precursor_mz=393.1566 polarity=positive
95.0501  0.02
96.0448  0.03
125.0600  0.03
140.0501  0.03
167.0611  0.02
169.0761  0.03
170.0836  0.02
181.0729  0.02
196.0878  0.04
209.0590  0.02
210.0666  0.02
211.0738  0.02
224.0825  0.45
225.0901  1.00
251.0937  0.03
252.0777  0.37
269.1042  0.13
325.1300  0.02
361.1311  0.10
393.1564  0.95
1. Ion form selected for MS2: [M+H]+
2. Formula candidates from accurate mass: C21H26ClFN2S (+1.0 ppm), C21H20N4O4 (+2.2 ppm), C17H24F3N2O3P (+4.2 ppm), C10H26ClFN8O3S (-7.1 ppm), C10H21F4N8O2P (+8.2 ppm); 139 CHNOPSFCl formulas within 10 ppm
3. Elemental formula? C21H20N4O4
4. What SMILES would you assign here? c1ccc(-c2c[nH]c3nc(=O)n(C)c-3c2)cc1C(=O)NC(COC)c1ccco1
5. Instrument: Bruker timsTOF Pro 2
6. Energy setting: 20/40/60 eV combined
7. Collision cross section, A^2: 211.7
